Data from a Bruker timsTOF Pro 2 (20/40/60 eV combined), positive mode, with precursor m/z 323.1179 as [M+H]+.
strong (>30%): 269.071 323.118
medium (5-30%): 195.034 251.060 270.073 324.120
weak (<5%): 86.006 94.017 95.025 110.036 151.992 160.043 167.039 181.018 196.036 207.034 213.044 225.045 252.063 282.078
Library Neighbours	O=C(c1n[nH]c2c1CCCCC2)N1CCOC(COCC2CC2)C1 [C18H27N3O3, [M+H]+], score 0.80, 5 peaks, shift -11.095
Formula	C14H18N4O3S
Fragments	269.071 C10H13N4O3S+; 251.060 C10H11N4O2S+; 195.034 C7H7N4OS+; 151.992 C5H2N3OS+
Rdbe	8
Smiles	c1cc(-c2nnc(N3CCOC(COCC4CC4)C3)s2)no1
